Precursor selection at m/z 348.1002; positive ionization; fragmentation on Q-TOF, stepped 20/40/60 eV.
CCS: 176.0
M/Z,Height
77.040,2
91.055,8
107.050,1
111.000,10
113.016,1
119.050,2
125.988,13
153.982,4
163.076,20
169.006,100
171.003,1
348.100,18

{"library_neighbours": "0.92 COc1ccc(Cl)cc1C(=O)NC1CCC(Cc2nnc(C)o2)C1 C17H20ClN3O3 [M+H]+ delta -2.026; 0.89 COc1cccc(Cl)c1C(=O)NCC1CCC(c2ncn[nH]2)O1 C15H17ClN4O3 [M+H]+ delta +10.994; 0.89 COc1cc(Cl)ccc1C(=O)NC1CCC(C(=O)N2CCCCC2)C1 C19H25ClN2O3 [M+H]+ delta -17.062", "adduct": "[M+H]+", "formula": "C18H18ClNO4", "smiles": "COc1ccc(Cl)cc1C(=O)NCCc1ccc2c(c1)OCCO2"}
